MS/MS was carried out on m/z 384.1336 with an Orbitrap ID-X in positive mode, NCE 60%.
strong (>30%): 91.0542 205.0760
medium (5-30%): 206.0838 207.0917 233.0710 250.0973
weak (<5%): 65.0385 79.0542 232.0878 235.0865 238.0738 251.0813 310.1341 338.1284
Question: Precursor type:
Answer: [M+H]+
Question: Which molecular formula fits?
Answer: C23H17N3O3
Question: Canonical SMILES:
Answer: O=C(NC(C(=O)O)c1ccccc1)c1cc(-c2ccccn2)nc2ccccc12
